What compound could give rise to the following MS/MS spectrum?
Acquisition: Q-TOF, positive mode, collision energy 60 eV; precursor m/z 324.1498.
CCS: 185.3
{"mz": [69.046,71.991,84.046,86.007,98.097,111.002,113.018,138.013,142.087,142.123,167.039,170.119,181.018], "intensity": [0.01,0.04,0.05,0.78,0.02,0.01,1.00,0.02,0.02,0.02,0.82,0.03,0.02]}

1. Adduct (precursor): [M+H]+
2. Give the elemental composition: C14H21N5O2S
3. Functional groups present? amide, morpholine, imidazole
4. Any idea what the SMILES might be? Cc1cn2nc(NCCC(=O)N3CC(C)OC(C)C3)sc2n1
